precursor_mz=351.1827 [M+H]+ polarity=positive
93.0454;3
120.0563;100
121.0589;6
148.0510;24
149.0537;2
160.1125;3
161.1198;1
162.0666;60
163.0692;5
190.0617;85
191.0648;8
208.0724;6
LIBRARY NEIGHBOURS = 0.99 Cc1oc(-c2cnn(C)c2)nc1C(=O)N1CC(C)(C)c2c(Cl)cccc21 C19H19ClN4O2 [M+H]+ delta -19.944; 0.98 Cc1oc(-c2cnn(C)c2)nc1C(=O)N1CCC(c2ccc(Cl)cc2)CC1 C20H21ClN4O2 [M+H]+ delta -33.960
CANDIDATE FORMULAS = C15H25F3N4S (+0.6 ppm), C20H22N4O2 (+3.3 ppm), C14H27ClN4O4 (+9.5 ppm); 43 CHNOPSFCl formulas within 10 ppm
FORMULA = C20H22N4O2
FRAGMENTS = 190.0617 C9H8N3O2+; 162.0666 C8H8N3O+; 160.1125 C11H14N+; 148.0510 C7H6N3O+; 120.0563 C6H6N3+
SMILES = Cc1ccc2c(c1C)N(C(=O)c1nc(-c3cnn(C)c3)oc1C)CCC2
INSTRUMENT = Bruker timsTOF Pro 2
COLLISION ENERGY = 40 eV
CCS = 183.5
